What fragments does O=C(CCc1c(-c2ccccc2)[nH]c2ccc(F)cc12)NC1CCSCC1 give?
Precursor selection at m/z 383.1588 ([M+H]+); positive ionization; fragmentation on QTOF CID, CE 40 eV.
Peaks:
+++, > 30 %: 224.088 [C15H11FN+] | ++, 5–30 %: 101.042 [C5H9S+] | +, ≤ 5 %: 118.069 [C5H12NS+] 197.077 204.081
